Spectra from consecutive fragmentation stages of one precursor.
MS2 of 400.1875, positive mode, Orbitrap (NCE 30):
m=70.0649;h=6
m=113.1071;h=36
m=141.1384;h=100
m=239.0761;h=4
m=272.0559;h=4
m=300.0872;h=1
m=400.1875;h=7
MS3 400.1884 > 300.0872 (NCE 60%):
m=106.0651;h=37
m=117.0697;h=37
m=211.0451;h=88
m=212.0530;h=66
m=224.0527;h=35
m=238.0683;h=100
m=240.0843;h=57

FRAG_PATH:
C22H30N3S2+ -(C5H12N2)-> C17H18NS2+
Q: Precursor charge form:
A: [M+H]+
Q: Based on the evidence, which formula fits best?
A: C22H29N3S2
Q: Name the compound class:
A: Organoheterocyclic compounds > Benzothiazines > Phenothiazines
Q: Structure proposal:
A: CCSc1ccc2c(c1)N(CCCN1CCN(C)CC1)c1ccccc1S2
Q: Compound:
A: thiethylperazine
